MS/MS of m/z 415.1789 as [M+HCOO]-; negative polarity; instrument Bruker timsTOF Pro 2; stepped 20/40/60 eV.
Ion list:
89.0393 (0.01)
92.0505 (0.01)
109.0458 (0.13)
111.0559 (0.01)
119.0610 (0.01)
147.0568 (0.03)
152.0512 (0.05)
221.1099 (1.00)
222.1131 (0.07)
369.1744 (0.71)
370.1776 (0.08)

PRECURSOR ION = C21H24FN4O4-
FORMULA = C20H23FN4O2
GROUPS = amide; urea; benzene ring; pyridine; piperazine; aryl fluoride
SMILES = Cc1ccc(C(=O)N2CCN(C(=O)NCc3ccncc3C)CC2)cc1F
